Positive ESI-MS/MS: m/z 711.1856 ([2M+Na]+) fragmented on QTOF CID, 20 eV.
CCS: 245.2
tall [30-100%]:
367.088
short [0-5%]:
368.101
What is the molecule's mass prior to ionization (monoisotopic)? 344.0984. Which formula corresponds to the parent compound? C15H15F3N2O4.
